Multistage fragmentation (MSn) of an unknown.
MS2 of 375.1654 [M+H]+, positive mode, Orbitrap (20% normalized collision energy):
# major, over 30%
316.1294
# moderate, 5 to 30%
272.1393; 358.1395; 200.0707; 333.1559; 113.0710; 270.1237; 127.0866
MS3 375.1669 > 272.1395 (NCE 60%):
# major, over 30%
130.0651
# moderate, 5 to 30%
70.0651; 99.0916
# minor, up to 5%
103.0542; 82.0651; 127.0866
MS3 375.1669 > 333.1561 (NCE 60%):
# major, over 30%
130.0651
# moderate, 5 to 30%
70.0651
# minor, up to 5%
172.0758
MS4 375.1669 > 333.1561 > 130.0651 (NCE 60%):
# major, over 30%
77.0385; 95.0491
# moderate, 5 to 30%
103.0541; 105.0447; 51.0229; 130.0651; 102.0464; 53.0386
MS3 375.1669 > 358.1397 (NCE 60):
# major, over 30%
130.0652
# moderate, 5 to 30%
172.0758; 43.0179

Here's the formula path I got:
C18H23N4O5+ -(C3H5NO3)-> C15H18N3O2+
C18H23N4O5+ -(C2H2O)-> C16H21N4O4+ -(C7H13N3O4)-> C9H8N+
C18H23N4O5+ -(H3N)-> C18H20N3O5+
Composition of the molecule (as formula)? C18H22N4O5. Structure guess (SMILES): CC(=O)c1cn(CC(=O)NC(CCCNC(N)=O)C(=O)O)c2ccccc12.
